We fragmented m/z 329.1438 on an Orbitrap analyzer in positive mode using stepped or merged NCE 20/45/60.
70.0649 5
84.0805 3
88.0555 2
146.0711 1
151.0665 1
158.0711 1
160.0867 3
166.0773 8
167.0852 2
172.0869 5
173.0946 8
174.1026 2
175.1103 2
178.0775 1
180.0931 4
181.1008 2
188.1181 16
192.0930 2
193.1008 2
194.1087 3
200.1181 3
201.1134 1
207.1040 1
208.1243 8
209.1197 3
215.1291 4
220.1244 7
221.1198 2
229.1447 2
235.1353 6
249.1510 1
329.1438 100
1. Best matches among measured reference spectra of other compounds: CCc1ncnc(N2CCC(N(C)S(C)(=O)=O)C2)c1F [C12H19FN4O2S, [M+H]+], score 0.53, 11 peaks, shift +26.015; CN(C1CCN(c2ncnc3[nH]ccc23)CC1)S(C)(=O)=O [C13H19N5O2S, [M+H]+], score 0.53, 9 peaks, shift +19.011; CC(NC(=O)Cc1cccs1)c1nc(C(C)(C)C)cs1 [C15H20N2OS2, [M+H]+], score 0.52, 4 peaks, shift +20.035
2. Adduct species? [M+H]+
3. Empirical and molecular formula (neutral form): C14H21FN4O2S
4. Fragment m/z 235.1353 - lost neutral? C2H6O2S
5. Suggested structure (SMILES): CN(C1CCN(c2ncnc(C3CC3)c2F)CC1)S(C)(=O)=O
6. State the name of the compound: N-[1-(6-cyclopropyl-5-fluoropyrimidin-4-yl)piperidin-4-yl]-N-methylmethanesulfonamide
